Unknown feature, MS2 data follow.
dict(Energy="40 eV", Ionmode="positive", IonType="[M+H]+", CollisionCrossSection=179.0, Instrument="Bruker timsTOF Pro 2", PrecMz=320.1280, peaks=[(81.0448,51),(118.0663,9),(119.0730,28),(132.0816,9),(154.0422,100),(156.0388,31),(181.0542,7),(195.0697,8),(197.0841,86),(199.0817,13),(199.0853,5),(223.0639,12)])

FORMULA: C15H18ClN5O
SMILES: O=C(NCc1cc[nH]n1)N1CCN(c2cccc(Cl)c2)CC1
